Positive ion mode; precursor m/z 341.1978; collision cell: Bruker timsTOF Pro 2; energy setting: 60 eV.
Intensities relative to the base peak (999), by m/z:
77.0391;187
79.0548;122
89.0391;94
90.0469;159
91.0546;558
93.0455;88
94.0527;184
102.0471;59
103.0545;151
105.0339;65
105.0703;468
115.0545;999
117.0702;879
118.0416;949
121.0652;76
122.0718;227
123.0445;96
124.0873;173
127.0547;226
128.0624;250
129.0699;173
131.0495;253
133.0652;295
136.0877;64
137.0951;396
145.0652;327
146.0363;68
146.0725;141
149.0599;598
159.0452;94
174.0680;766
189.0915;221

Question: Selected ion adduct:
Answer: [M+H]+
Question: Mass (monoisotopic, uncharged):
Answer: 340.1899
Question: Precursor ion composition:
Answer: C19H25N4O2+
Question: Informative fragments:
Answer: 91.0546 = benzyl/tropylium
Question: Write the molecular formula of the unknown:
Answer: C19H24N4O2
Question: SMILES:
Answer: CN(C)c1nccc(CN2CCCC2c2cccc3c2OCCO3)n1
Question: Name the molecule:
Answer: 4-{[2-(2,3-dihydro-1,4-benzodioxin-5-yl)pyrrolidin-1-yl]methyl}-N,N-dimethylpyrimidin-2-amine
